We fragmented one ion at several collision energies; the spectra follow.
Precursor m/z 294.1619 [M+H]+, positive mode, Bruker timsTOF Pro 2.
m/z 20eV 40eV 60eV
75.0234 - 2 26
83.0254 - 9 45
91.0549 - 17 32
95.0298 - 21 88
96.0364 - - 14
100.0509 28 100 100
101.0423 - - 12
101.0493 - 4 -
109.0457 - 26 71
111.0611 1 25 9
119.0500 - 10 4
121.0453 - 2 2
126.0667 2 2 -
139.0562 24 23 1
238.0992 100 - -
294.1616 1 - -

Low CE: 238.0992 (C11H13FN3O2+) most intense. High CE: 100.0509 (C3H6N3O+) most intense.
Annotate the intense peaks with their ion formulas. 238.0992 C11H13FN3O2+; 139.0562 C8H8FO+; 111.0611 C7H8F+; 109.0457 C7H6F+; 100.0509 C3H6N3O+; 95.0298 C6H4F+; 75.0234 C6H3+
Determine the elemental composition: C15H20FN3O2
What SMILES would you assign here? Cc1nn(C(C)(C)C)c(=O)n1CCOc1ccc(F)cc1
